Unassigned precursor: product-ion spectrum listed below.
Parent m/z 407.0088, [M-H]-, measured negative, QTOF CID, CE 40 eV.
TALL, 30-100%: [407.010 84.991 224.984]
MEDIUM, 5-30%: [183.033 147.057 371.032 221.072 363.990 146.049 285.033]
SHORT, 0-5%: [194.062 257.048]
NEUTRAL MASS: 408.0158
PRECURSOR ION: C15H11ClF3N2O4S-
FRAGMENTS: 371.032 C15H10F3N2O4S-, 363.990 C13H8ClF3N2O3S-, 224.984 C7H4F3O3S-, 183.033 C8H8ClN2O-, 84.991 CF3O-
NEUTRAL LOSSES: ClH (hydrogen chloride) to 371.032
FORMULA: C15H12ClF3N2O4S
RDBE: 9
GROUPS: amide, aniline nitrogen, sulfonamide, benzene ring, trifluoromethyl, aryl chloride
SMILES: CC(=O)Nc1ccc(NS(=O)(=O)c2cccc(OC(F)(F)F)c2)cc1Cl
NAME: N-{2-chloro-4-[3-(trifluoromethoxy)benzenesulfonamido]phenyl}acetamide
